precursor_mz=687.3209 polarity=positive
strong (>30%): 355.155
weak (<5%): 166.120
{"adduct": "[2M+Na]+", "formula": "C14H22F2N4O3", "fragments": "355.155 C14H22F2N4NaO3+", "groups": "alcohol, urea, pyrazole", "smiles": "Cn1nc(NC(=O)NCC2(O)CCCCCC2)cc1OC(F)F", "instrument": "Bruker timsTOF Pro 2", "collision_energy": "40 eV", "ccs": "268.6"}
